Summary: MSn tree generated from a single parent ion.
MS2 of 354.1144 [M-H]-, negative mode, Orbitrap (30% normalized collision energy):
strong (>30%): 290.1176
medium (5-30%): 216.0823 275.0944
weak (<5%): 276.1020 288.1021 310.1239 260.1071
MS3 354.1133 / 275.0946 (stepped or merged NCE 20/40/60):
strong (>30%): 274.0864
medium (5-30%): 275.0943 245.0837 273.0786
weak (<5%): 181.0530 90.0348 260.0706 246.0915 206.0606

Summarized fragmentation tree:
C20H17FNO4-, minus C2H4FO2 gives C18H13NO2-
MolecularFormula: C20H18FNO4. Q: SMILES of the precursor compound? COc1cccc(-c2ccc(NC(=O)C3=C(C(=O)O)CCC3)c(F)c2)c1. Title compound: Vidofludimus.
